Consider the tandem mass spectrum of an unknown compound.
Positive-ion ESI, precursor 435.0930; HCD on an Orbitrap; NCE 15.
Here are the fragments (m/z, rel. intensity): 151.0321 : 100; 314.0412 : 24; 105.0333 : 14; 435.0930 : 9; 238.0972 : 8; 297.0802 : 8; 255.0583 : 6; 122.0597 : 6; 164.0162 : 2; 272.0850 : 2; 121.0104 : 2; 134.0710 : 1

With [M+H]+ as the ion type, we get M = 435.0930 - 1.0073 = 434.0857.
Elemental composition C22H18N4O2S2 (-3.2 ppm, RDBE 16), picked from 161 formulas within 5 ppm.
Proposed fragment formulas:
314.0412 C15H12N3OS2+, loss of C7H7NO
255.0583 C14H11N2OS+, loss of C8H8N2OS
151.0321 C7H7N2S+, loss of C15H12N2O2S
122.0597 C7H8NO+, loss of C15H11N3OS2
105.0333 C7H5O+, loss of C15H14N4OS2; benzoyl
Formula C22H18N4O2S2 - structure c1(NC(=S)NC(=O)c2ccccc2)ccccc1NC(=S)NC(=O)c1ccccc1.
